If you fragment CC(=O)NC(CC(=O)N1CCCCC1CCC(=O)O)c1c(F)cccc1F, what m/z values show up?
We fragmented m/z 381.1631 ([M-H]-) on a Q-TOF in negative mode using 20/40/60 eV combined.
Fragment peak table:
93.014  6; 110.097  4; 113.020  18; 135.025  3; 138.092  4; 156.103  100; 162.035  3; 278.136  9; 322.125  60; 381.162  64
